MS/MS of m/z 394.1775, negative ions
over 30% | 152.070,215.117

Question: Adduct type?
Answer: [M-H]-
Question: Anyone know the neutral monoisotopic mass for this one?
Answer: 395.1845
Question: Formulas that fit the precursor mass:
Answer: C22H25N3O4 (+0.7 ppm), C15H25N9O2S (-1.1 ppm), C16H26N7O3P (+3.3 ppm); 41 CHNOPSFCl formulas within 5 ppm
Question: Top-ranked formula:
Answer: C22H25N3O4
Question: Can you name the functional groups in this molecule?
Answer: amide; methoxy; urea; benzene ring
Question: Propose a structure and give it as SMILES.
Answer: COc1cc(NC(=O)Nc2ccc3c(c2)CCCN3C(=O)C2CC2)cc(OC)c1
Question: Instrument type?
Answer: Orbitrap ID-X
Question: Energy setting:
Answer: NCE 20%
